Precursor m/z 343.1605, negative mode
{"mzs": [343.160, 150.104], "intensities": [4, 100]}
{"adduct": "[M-H]-", "candidate_formulas": "C18H24N4OS (+2.0 ppm), C15H22F6N2 (-2.7 ppm), C12H27Cl2FN6 (+5.7 ppm), C19H25N2O2P (+7.0 ppm); 49 CHNOPSFCl formulas within 10 ppm", "formula": "C18H24N4OS", "fragments": "150.104 C8H12N3-", "smiles": "N(C(=O)N1CCCCC1c1ncc[nH]1)C(C)c1ccc(SC)cc1", "instrument": "Bruker timsTOF Pro 2", "collision_energy": "20 eV", "ccs": "188.7"}
